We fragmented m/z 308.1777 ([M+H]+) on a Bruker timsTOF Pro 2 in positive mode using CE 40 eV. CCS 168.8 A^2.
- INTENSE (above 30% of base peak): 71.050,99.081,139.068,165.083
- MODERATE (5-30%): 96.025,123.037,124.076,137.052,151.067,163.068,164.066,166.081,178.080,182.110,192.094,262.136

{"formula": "C16H22FN3O2", "fragments": "166.081 C8H9FN3+, 165.083 C9H10FN2+, 151.067 C8H8FN2+, 139.068 C7H8FN2+, 123.037 C6H4FN2+, 99.081 C6H11O+, 96.025 C5H3FN+, 71.050 C4H7O+", "smiles": "C(=O)(N1CCN(c2cccc(F)n2)CC1)C1(OCC)CCC1", "name": "1-(1-ethoxycyclobutanecarbonyl)-4-(6-fluoropyridin-2-yl)piperazine"}
